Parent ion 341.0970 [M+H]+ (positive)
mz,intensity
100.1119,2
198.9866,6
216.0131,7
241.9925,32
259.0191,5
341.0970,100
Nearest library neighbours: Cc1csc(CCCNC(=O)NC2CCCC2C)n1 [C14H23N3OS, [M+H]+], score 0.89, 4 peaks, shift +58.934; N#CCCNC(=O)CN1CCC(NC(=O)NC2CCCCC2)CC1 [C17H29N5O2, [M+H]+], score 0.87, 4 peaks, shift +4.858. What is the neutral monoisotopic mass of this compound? 340.0899. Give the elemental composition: C14H21BrN4O. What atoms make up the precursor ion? C14H22BrN4O+. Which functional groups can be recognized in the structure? urea, pyrazole, aryl bromide. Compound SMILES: O=C(NC1CCCCC1)N1CC(Cn2cc(Br)cn2)C1. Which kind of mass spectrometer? Orbitrap ID-X. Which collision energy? NCE 20%.
